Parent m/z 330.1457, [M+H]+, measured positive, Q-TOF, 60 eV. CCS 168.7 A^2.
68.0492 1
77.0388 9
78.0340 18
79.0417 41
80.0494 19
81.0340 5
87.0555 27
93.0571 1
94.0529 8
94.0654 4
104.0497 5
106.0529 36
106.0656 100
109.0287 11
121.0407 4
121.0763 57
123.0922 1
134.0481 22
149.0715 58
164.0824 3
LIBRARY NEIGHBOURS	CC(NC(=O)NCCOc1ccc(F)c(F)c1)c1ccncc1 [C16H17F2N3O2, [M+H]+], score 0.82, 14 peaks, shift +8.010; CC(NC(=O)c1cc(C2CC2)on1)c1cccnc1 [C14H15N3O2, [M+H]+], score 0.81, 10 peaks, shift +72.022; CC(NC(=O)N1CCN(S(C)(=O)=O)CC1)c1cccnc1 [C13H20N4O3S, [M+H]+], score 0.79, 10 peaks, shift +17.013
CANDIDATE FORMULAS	C17H19N3O4 (+2.6 ppm), C9H24ClN7O2S (-5.0 ppm), C14H23N3O4S (-7.6 ppm); 47 CHNOPSFCl formulas within 10 ppm
FORMULA	C17H19N3O4
FRAGMENTS	149.0715 C8H9N2O+; 121.0763 C7H9N2+; 106.0656 C7H8N+
RDBE	10
GROUPS	urea; benzene ring; pyridine
SMILES	c12cc(OCCNC(=O)NC(C)c3cccnc3)ccc1OCO2
